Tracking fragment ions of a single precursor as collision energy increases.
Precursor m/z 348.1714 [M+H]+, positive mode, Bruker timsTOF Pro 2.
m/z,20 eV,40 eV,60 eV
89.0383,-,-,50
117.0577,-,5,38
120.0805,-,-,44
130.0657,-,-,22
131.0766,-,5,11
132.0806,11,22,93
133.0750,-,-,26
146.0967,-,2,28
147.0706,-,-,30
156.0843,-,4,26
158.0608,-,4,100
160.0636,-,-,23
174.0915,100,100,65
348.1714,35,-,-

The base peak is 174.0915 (C11H12NO+) when the collision energy is low and 158.0608 (C10H8NO+) when it is high.
Question: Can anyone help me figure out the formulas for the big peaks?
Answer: 174.0915 C11H12NO+, 160.0636 C9H8N2O+, 158.0608 C10H8NO+, 146.0967 C10H12N+, 133.0750 C8H9N2+, 132.0806 C9H10N+, 130.0657 C9H8N+, 120.0805 C8H10N+
Question: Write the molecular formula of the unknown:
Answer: C21H21N3O2
Question: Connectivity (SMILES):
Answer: CC(NC(=O)c1cc2ccccc2n1C)c1ccc2c(c1)CCC(=O)N2
Question: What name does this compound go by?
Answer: 1-methyl-N-[1-(2-oxo-1,2,3,4-tetrahydroquinolin-6-yl)ethyl]-1H-indole-2-carboxamide
